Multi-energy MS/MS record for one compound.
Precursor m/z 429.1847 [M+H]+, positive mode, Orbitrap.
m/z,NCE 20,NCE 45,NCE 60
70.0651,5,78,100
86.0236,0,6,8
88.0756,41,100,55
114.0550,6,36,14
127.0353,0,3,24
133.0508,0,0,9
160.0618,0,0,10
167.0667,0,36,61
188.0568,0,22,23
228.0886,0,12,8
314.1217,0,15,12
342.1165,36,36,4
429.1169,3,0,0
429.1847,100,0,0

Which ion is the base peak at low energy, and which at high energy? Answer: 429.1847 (C21H23F2N6O2+) and 70.0651 (C4H8N+), respectively.
1. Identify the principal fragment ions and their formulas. 342.1165 C17H14F2N5O+; 314.1217 C16H14F2N5+; 188.0568 C8H6N5O+; 167.0667 C10H9F2+; 127.0353 C7H5F2+; 114.0550 C5H8NO2+; 88.0756 C4H10NO+; 70.0651 C4H8N+
2. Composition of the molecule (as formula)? C21H22F2N6O2
3. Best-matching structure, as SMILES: C1C(O)CCN1C(=O)Nc1cnn2ccc(N3CCCC3c3cc(F)ccc3F)nc12
4. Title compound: Larotrectinib
